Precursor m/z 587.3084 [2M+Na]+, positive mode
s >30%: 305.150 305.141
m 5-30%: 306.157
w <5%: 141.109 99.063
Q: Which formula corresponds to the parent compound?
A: C15H18N6
Q: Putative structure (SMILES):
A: c1(NC2CCc3nnc(C(C)C)n3C2)ccc(C#N)cn1
Q: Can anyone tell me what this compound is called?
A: 6-{[3-(propan-2-yl)-5H,6H,7H,8H-[1,2,4]triazolo[4,3-a]pyridin-6-yl]amino}pyridine-3-carbonitrile
Q: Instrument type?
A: Bruker timsTOF Pro 2
Q: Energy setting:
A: 20 eV
Q: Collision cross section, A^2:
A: 261.1
